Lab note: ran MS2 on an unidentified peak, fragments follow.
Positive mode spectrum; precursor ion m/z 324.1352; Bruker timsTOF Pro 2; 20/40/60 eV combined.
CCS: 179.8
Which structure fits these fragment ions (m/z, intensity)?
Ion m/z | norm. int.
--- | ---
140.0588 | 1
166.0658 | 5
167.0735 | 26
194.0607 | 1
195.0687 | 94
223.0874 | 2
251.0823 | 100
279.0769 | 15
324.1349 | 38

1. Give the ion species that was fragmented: [M+H]+
2. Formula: C18H17N3O3
3. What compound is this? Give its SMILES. CN(C)C(=O)CNC(=O)c1cc(-c2ccco2)nc2ccccc12
